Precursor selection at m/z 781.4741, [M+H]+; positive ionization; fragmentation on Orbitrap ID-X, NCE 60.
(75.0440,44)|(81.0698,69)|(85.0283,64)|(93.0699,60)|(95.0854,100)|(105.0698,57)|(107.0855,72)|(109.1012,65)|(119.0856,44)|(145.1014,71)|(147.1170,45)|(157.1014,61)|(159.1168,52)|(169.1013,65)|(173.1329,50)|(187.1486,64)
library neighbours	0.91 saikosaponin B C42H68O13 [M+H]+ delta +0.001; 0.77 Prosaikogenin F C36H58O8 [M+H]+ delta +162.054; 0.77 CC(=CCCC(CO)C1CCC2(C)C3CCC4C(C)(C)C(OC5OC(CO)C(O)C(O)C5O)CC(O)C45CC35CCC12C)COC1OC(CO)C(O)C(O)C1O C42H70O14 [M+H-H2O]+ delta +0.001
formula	C42H68O13
class	Lipids and lipid-like molecules > Prenol lipids > Terpene glycosides
np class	Terpenoids; Triterpenoids; Oleanane triterpenoids
smiles	CC1OC(OC2CCC3(C)C(CCC4(C)C3C=CC35OCC6(CCC(C)(C)CC63)C(O)CC45C)C2(C)CO)C(O)C(OC2OC(CO)C(O)C(O)C2O)C1O
main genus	Bupleurum
